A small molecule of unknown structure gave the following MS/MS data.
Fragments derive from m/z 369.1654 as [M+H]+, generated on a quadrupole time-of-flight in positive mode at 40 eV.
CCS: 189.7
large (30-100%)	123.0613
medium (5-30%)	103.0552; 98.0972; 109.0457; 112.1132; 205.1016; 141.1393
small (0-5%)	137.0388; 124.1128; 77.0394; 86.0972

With [M+H]+ as the ion type, we get M = 369.1654 - 1.0073 = 368.1581.
formula_candidates=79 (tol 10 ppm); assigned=C18H25FN2O3S; error=+3.1 ppm; rdbe=7
Reading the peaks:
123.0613 C8H8F+, loss of C10H18N2O3S
109.0457 C7H6F+, loss of C11H20N2O3S; fluorobenzyl
98.0972 C6H12N+, loss of C12H14FNO3S
Here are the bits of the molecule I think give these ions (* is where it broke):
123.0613 *C(C)c1ccccc1F
109.0457 *C(*)c1ccccc1F
Our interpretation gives N-cyclopentyl-1-[3-(2-fluorophenyl)butanoyl]azetidine-3-sulfonamide (C18H25FN2O3S): CC(CC(=O)N1CC(S(=O)(=O)NC2CCCC2)C1)c1ccccc1F
